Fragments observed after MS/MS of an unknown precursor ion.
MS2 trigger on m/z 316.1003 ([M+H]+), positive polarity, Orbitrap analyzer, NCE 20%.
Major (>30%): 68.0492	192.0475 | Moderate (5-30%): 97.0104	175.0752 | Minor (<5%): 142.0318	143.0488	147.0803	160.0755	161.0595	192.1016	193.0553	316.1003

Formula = C17H17NO3S
Smiles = COc1ccccc1OCC#CCNC(=O)Cc1cccs1
